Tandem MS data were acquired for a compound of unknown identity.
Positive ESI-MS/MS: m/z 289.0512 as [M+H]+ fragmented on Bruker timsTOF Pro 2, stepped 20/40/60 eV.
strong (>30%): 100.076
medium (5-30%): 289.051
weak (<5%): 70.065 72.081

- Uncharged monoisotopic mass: 288.0432
- Write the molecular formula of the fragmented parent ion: C12H15Cl2N2O2+
- Give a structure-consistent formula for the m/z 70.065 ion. C4H8N+
- Which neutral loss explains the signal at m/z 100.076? C7H5Cl2NO
- What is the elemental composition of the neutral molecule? C12H14Cl2N2O2
- How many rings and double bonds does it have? 6
- Present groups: amide, tertiary amine, benzene ring, morpholine, aryl chloride
- Proposed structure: O=C(CN1CCOCC1)Nc1cc(Cl)ccc1Cl
